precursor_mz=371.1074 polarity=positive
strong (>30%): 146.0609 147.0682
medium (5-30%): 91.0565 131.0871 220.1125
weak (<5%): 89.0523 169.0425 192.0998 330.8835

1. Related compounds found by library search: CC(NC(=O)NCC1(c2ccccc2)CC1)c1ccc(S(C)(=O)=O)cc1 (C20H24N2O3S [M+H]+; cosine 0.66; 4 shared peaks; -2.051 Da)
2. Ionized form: [M+H]+
3. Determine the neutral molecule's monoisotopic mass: 370.0987
4. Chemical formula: C19H18N2O4S
5. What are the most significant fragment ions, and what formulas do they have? 147.0682 C9H9NO+, 146.0609 C9H8NO+
6. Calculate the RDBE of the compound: 12
7. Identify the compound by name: 1-acetyl-N-(3-methyl-1-benzofuran-5-yl)-2,3-dihydro-1H-indole-6-sulfonamide
8. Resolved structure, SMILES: CC(=O)N1CCc2ccc(S(=O)(=O)Nc3ccc4occ(C)c4c3)cc21
9. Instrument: Bruker timsTOF Pro 2
10. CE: 20/40/60 eV combined
